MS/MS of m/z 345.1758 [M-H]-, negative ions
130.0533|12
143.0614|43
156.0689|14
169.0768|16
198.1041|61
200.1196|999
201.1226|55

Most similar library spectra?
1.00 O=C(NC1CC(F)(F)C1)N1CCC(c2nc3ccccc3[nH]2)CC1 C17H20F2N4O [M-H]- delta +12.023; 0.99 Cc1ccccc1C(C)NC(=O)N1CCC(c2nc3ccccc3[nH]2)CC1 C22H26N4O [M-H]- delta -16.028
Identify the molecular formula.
C18H26N4OS
State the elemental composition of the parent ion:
C18H25N4OS-
Please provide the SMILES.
CCC(CSC)NC(=O)N1CCC(c2nc3ccccc3[nH]2)CC1
Structure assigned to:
4-(1H-1,3-benzodiazol-2-yl)-N-[1-(methylsulfanyl)butan-2-yl]piperidine-1-carboxamide
Instrument:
Bruker timsTOF Pro 2
Which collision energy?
stepped 20/40/60 eV
Collision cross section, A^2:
192.4
